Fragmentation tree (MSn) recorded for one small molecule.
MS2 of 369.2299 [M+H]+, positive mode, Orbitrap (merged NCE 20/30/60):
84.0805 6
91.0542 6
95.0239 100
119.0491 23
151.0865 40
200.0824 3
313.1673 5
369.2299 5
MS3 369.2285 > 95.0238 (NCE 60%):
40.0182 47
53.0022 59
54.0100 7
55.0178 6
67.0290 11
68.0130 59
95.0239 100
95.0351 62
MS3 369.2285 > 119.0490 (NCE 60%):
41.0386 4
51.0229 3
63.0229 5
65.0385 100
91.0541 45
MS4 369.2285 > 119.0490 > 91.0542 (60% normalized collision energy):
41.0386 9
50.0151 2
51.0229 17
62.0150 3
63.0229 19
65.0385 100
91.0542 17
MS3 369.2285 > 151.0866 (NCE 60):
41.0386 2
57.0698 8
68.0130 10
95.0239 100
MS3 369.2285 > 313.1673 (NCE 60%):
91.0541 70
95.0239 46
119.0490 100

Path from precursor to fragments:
C21H29N4O2+ -(C17H26N2O)-> C4H3N2O+
C21H29N4O2+ -(C13H22N4O)-> C8H7O+ -(CO)-> C7H7+
C21H29N4O2+ -(C13H18N2O)-> C8H11N2O+
C21H29N4O2+ -(C4H8)-> C17H21N4O2+
Question: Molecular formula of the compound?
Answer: C21H28N4O2
Question: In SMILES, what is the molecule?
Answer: Cc1ccccc1C(=O)NC1CCN(C(=O)c2cnn(C(C)(C)C)c2)CC1
